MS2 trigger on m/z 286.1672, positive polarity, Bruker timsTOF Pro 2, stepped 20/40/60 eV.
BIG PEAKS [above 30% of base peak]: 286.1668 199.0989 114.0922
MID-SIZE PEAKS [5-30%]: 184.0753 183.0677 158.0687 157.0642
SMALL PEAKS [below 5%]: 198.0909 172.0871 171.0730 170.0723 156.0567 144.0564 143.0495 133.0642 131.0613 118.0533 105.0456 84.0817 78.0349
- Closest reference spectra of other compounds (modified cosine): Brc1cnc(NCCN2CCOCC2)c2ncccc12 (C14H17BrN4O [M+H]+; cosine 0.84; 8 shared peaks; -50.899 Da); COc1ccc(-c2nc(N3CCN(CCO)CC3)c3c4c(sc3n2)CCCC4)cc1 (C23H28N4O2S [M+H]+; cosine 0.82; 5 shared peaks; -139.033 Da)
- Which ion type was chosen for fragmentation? [M+H]+
- Possible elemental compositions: C12H20FN5O2 (-0.6 ppm), C7H21ClFN9 (+2.4 ppm), C15H19N5O (+3.4 ppm), C11H25ClFN3O2 (-7.0 ppm); 14 CHNOPSFCl formulas within 10 ppm
- Candidate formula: C15H19N5O
- Assign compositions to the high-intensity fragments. 199.0989 C11H11N4+, 183.0677 C10H7N4+, 114.0922 C6H12NO+
- Neutral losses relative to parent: C4H9NO (morpholine) to 199.0989
- Tentative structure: CN(CCN1CCOCC1)c1nc2ccccn2c1C#N
